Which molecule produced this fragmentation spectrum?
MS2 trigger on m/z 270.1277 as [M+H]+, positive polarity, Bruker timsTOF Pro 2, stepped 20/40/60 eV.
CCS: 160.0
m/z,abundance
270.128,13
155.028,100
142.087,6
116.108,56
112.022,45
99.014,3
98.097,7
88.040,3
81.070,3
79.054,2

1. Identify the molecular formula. C12H19N3O2S
2. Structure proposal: O=C(NCCc1nccs1)N1CCCC(CO)C1
